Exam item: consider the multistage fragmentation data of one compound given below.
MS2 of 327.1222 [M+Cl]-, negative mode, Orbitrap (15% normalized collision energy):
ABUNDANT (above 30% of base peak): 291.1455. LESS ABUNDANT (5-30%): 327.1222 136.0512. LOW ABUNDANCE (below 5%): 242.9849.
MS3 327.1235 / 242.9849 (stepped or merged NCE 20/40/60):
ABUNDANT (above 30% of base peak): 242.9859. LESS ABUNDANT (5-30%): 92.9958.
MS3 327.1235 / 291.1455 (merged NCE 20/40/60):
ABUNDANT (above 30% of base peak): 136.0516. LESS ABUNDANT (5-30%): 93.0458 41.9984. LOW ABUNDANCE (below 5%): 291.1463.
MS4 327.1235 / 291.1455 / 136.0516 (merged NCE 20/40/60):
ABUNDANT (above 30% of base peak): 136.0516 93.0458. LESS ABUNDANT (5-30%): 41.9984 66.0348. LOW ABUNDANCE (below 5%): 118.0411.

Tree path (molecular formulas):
C14H20ClN4O3-, minus ClH gives C14H19N4O3-, minus C8H13NO2 gives C6H6N3O-
- State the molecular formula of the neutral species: C14H20N4O3
- Structure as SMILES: N(C(=O)NC1CCOC(C)(C)C1)c1ccc(C(N)=O)nc1
